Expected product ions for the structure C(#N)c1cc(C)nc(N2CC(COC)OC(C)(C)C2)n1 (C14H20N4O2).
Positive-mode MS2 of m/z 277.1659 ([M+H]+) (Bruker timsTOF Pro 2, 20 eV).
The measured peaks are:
# mz	Abundance	assignment
147.067	0.30	C7H7N4+
173.083	0.12	C9H9N4+
201.114	0.28	C11H13N4+
203.130	0.10	C11H15N4+
205.109	0.26	C10H13N4O+
245.141	0.35	C13H17N4O+
259.156	0.22	C14H19N4O+
277.167	1.00	C14H21N4O2+
